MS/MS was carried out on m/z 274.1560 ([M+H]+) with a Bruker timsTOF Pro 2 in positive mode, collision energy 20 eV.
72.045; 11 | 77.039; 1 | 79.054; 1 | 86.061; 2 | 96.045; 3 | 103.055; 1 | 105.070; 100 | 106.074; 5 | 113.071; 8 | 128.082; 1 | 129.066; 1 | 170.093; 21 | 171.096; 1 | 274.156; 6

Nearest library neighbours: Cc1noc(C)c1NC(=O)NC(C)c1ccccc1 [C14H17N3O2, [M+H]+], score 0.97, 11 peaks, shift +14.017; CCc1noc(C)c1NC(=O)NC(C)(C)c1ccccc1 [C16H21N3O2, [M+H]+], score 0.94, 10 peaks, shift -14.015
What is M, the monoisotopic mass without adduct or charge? 273.1477
State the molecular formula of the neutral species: C15H19N3O2
Determine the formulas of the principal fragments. 170.093 C7H12N3O2+, 113.071 C5H9N2O+, 105.070 C8H9+
Structure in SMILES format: N(C(=O)N(C)C(C)c1ccccc1)c1c(C)noc1C
Common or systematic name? 3-(3,5-dimethyl-1,2-oxazol-4-yl)-1-methyl-1-(1-phenylethyl)urea
